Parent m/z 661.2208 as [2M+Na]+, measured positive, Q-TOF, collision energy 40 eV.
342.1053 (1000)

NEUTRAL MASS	319.1155
FORMULA	C16H18FN3OS
